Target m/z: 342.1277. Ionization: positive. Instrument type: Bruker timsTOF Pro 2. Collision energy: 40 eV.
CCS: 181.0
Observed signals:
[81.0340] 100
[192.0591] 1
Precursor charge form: [M+H]+. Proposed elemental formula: C18H19N3O2S. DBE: 11. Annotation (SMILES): S(c1nnc(-c2ccc(C)cc2)n1Cc1ccco1)C1CCOC1. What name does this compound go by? 4-[(furan-2-yl)methyl]-3-(4-methylphenyl)-5-(oxolan-3-ylsulfanyl)-4H-1,2,4-triazole.
